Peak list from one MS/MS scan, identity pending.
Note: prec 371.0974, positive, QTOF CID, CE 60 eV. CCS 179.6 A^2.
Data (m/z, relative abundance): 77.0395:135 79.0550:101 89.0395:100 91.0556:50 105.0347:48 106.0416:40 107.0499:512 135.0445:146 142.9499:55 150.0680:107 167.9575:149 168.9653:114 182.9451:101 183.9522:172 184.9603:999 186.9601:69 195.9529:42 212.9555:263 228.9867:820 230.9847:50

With [M+H]+ as the ion type, we get M = 371.0974 - 1.0073 = 370.0901.
Allowing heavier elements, C16H23BrN2O3 fits at +2.5 ppm (RDBE 6).
Sub-formulas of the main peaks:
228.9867 C9H10BrO2+, loss of C7H14N2O
212.9555 C8H6BrO2+, loss of C8H18N2O
184.9603 C7H6BrO+, loss of C9H18N2O2
183.9522 C7H5BrO+, loss of C9H19N2O2
168.9653 C7H6Br+, loss of C9H18N2O3
167.9575 C7H5Br+, loss of C9H19N2O3
135.0445 C8H7O2+, loss of C8H17BrN2O
107.0499 C7H7O+, loss of C9H17BrN2O2; hydroxybenzyl
77.0395 C6H5+, loss of C10H19BrN2O3; phenyl
Product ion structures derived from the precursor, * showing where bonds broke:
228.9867 *Cc1cc(OC)c(OC)cc1Br
212.9555 *c1cc(OC)c(OC)cc1Br
135.0445 *c1cc(OC)c(OC)cc1*
Answer: C16H23BrN2O3, COc1cc(Br)c(CNC2CCN(C(C)=O)CC2)cc1OC
